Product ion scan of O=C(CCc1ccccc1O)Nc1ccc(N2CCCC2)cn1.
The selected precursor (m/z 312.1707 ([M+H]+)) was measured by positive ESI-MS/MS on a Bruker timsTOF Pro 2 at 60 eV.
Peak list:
#;m/z;Relative intensity
1;164.119;41
2;162.104;39
3;147.093;87
4;132.070;32
5;120.082;34
6;107.051;100
7;105.046;32
8;103.055;34
9;96.069;59
10;95.062;98
11;78.035;33
12;77.040;61
